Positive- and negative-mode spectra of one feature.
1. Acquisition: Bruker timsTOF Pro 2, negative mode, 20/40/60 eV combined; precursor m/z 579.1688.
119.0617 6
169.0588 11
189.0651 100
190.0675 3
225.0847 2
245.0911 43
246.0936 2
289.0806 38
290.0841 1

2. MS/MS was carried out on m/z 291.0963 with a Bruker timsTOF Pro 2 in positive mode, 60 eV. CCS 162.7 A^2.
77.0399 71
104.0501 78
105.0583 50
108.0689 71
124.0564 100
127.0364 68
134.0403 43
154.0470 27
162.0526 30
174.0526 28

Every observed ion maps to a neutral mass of 290.0880 from 579.1688 as [2M-H]-; 290.0890 from 291.0963 as [M+H]+.
Neutral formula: C12H13F3N2O3. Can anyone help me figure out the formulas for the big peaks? from the [M+H]+ precursor, 174.0526 C8H7F3N+, 134.0403 C8H5FN+. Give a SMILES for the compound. N(CC(F)(F)F)c1cccc(NC(=O)C(C)C(=O)O)c1.
